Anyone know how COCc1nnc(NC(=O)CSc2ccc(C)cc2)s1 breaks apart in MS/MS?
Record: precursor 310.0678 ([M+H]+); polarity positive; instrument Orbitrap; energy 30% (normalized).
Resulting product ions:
m/z 114.0123 I 46 C3H4N3S+ / m/z 137.0424 I 14 C8H9S+ / m/z 146.0387 I 100 C4H8N3OS+
